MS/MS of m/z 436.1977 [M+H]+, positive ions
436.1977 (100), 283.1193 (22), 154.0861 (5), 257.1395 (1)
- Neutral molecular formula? C23H25N5O4
- Ion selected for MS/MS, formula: C23H26N5O4+
- Identify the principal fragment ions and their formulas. 283.1193 C15H15N4O2+; 154.0861 C8H12NO2+
- Compute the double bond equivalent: 14
- 2D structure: COc1cc(NC(=O)Nc2cccc(-c3ccc(N4CCOCC4)nn3)c2)cc(OC)c1
- Library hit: 3-(3,5-DIMETHOXYPHENYL)-1-{3-[6-(MORPHOLIN-4-YL)PYRIDAZIN-3-YL]PHENYL}UREA
- Which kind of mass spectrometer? Orbitrap ID-X
- CE: NCE 20%
